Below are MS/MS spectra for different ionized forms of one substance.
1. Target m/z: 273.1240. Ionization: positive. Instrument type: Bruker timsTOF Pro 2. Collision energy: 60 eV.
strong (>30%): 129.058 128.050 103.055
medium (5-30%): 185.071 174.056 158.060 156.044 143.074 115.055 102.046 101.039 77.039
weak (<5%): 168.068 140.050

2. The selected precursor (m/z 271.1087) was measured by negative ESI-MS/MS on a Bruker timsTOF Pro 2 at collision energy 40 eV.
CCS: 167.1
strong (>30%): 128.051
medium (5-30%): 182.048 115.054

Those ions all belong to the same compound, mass 272.1167 from 273.1240 as [M+H]+; 272.1160 from 271.1087 as [M-H]-.
FORMULA: C15H16N2O3
FRAGMENTS: from the [M-H]- precursor, 182.048 C11H6N2O-; 128.051 C9H6N-
SMILES: c12cccc(C(=O)N(CCC)CC(=O)O)c1cncc2
